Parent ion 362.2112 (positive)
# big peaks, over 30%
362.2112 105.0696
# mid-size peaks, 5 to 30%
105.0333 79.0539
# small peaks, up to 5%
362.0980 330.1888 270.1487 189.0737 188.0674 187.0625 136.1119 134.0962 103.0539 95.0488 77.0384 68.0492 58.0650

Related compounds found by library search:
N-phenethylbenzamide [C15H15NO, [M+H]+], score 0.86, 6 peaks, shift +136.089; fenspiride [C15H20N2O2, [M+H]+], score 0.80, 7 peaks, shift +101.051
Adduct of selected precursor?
[M+H]+
Best-fit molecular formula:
C24H27NO2
Suggested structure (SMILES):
O=C(OC1C2CCC1C1CN(CCc3ccccc3)CC12)c1ccccc1
MS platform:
Orbitrap ID-X
Collision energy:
NCE 20/60 merged
